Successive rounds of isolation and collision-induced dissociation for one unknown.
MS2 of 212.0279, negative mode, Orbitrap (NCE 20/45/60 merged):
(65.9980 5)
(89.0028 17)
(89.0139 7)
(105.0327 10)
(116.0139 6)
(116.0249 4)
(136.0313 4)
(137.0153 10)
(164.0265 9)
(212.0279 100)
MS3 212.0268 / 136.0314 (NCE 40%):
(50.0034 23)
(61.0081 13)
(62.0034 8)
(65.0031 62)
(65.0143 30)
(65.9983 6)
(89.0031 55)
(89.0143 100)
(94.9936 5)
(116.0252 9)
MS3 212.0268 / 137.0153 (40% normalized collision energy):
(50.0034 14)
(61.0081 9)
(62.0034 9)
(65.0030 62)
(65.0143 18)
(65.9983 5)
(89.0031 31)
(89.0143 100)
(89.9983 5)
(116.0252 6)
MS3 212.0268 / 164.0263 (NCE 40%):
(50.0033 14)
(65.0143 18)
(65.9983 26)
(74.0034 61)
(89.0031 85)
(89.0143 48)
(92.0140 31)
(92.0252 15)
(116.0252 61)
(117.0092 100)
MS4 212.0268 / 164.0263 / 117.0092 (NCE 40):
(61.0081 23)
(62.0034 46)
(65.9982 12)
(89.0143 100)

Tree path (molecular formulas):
C8H4F2N3O2-, minus CHFO gives C7H3FN3O-, minus CH2FN gives C6HN2O-
ADDUCT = [M-H]-
FORMULA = C8H5F2N3O2
SMILES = O=C(O)c1cnc2ccnn2c1C(F)F
